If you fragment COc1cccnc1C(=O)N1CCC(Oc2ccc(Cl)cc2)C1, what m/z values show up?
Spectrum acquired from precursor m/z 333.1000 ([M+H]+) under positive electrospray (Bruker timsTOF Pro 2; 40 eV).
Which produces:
> 30 %: m/z 78.035 108.045 136.040
CCS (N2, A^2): 177.3
